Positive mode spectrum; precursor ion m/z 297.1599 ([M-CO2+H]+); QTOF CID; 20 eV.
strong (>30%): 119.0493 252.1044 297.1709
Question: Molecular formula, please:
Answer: C19H20N2O4
Question: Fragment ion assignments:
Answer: 252.1044 C16H14NO2+; 119.0493 C8H7O+
Question: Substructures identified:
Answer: ester, amide, benzene ring, pyridine
Question: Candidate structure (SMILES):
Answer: CN(C)C(=O)c1cccc(COC(=O)c2cc3c([nH]c2=O)CCC3)c1
